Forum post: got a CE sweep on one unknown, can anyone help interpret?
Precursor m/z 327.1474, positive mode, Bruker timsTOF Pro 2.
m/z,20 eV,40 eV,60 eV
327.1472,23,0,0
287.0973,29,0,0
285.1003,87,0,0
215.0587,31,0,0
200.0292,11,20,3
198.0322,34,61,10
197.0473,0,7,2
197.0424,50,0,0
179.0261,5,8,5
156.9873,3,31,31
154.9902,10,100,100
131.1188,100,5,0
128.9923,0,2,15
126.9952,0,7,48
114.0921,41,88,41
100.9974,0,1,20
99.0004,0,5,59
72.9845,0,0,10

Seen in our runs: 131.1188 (C6H15N2O+) tops the low-energy scan, 154.9902 (C7H4ClO2+) tops the high-energy scan.
adduct	[M+H]+
formula	C16H23ClN2O3
smiles	C(=O)(NCCNC(=O)C(C)C)c1cc(Cl)ccc1OC(C)C
name	N-(2-{[5-chloro-2-(propan-2-yloxy)phenyl]formamido}ethyl)-2-methylpropanamide
